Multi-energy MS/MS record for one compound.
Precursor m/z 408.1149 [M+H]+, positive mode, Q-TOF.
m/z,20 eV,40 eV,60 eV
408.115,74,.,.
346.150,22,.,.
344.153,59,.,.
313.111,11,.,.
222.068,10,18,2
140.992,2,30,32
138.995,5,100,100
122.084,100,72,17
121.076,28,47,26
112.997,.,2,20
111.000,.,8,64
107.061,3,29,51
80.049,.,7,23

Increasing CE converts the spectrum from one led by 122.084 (C7H10N2+) to one led by 138.995 (C7H4ClO+).
Major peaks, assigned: 222.068 C12H13ClNO+; 138.995 C7H4ClO+; 122.084 C7H10N2+; 121.076 C7H9N2+; 111.000 C6H4Cl+; 107.061 C6H7N2+; 80.049 C5H6N+. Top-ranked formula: C19H22ClN3O3S. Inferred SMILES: CN(Cc1ccncc1)S(=O)(=O)C1CCCN(C(=O)c2cccc(Cl)c2)C1. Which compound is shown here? 1-(3-chlorobenzoyl)-N-methyl-N-[(pyridin-4-yl)methyl]piperidine-3-sulfonamide.
